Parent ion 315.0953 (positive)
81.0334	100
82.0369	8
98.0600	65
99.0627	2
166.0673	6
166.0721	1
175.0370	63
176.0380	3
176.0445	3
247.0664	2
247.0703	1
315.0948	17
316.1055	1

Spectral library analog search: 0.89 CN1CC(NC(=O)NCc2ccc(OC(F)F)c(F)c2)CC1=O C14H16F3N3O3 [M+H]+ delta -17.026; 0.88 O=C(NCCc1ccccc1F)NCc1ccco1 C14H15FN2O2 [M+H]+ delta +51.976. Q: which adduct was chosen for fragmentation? [M+H]+. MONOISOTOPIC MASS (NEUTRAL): 314.0878. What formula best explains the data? C14H13F3N2O3. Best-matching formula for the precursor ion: C14H14F3N2O3+. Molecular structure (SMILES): O=C(NCc1ccc(OC(F)(F)F)cc1)NCc1ccco1. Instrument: Bruker timsTOF Pro 2. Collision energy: 20 eV. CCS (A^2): 166.5.
